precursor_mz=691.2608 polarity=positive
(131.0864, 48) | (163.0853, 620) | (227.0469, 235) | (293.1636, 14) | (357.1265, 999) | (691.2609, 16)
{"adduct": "[2M+Na]+", "neutral_mass": "334.1351", "formula": "C17H22N2O3S", "fragments": "163.0853 C7H12N2NaO+; 131.0864 C10H11+", "rdbe": "8", "smiles": "CCCCc1nc(CS(=O)(=O)C2CCCc3ccccc32)no1", "instrument": "Bruker timsTOF Pro 2", "collision_energy": "stepped 20/40/60 eV", "ccs": "255.5"}
